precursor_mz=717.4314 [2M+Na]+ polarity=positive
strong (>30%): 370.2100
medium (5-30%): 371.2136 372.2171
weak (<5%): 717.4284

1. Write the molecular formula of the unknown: C19H29N3O3
2. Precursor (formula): C38H58N6NaO6+
3. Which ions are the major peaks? 370.2100 C19H29N3NaO3+
4. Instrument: Bruker timsTOF Pro 2
5. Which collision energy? 20 eV
6. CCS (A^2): 269.0
